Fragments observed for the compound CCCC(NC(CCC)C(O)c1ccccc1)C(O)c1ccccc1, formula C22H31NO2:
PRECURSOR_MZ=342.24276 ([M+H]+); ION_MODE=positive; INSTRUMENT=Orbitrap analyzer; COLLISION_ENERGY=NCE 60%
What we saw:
162.12761 Th, 45 / 145.10103 Th, 24 / 143.08550 Th, 7 / 130.07747 Th, 12 / 120.08051 Th, 21 / 119.07271 Th, 6 / 117.06960 Th, 45 / 107.04893 Th, 8 / 106.06480 Th, 21 / 105.06957 Th, 16 / 103.05386 Th, 16 / 91.05387 Th, 100 / 79.05381 Th, 16 / 71.04874 Th, 6 / 57.06956 Th, 7 / 43.05404 Th, 5
